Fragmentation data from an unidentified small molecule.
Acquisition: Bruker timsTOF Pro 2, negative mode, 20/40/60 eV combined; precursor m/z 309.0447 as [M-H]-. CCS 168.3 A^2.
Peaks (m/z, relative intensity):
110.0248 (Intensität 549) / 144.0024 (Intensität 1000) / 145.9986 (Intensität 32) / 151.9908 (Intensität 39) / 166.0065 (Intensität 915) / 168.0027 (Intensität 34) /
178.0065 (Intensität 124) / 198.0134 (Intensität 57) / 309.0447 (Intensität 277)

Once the [M-H]- adduct is accounted for, M = 309.0447 + 1.0073 = 310.0520 Da.
Mass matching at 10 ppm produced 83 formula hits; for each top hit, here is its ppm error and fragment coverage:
C14H12ClFN2O3 -0.2 ppm, 99%
C7H11F5N4O2S -1.0 ppm, 100%
C9H9F3N4O5 -1.7 ppm, 100%
C10H13F2N2O5P -3.3 ppm, 100%
No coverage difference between C14H12ClFN2O3 and C9H9F3N4O5 was observed; formula = C14H12ClFN2O3 (-0.2 ppm, RDBE 9).
Breaking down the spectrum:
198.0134 C9H6ClFNO-, loss of C5H5NO2
178.0065 C9H5ClNO-, loss of C5H6FNO2
166.0065 C8H5ClNO-, loss of C6H6FNO2
151.9908 C7H3ClNO-, loss of C7H8FNO2
144.0024 C6H4ClFN-, loss of C8H7NO3
110.0248 C5H4NO2-, loss of C9H7ClFNO
Assign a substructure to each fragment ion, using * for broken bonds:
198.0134 *CCC(=O)Nc1ccc(Cl)cc1F
178.0065 *CCC(=O)Nc1ccc(Cl)cc1*
166.0065 *CC(=O)Nc1ccc(Cl)cc1*
151.9908 *C(=O)Nc1ccc(Cl)cc1*
Best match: O=C(CCNC(=O)c1ccco1)Nc1ccc(Cl)cc1F [C14H12ClFN2O3]
